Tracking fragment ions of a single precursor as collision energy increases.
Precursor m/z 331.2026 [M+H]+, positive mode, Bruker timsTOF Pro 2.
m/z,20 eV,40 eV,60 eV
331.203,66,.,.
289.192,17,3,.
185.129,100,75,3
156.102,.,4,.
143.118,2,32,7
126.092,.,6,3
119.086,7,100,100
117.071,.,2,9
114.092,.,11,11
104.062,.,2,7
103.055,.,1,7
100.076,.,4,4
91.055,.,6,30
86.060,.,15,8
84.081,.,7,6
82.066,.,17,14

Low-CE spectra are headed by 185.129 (C9H17N2O2+); high-CE spectra are headed by 119.086 (C9H11+).
- Annotate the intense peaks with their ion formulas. 289.192 C17H25N2O2+, 185.129 C9H17N2O2+, 143.118 C7H15N2O+, 119.086 C9H11+, 114.092 C6H12NO+, 91.055 C7H7+, 86.060 C4H8NO+, 82.066 C5H8N+
- What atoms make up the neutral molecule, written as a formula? C19H26N2O3
- Which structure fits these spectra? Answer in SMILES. CC(=O)N1CCOC2CCN(C(=O)Cc3cc(C)ccc3C)CC21
- Library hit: 1-{4-acetyl-octahydro-2H-pyrido[4,3-b][1,4]oxazin-6-yl}-2-(2,5-dimethylphenyl)ethan-1-one
